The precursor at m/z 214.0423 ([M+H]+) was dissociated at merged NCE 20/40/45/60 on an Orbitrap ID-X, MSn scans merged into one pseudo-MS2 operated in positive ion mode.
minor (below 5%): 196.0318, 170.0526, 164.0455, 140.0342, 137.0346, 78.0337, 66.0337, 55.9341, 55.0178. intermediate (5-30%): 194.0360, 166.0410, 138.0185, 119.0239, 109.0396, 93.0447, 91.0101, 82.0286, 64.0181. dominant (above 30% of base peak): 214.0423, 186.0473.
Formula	C8H5F2N3O2
Smiles	O=C(O)c1ccc2nnc(C(F)F)n2c1
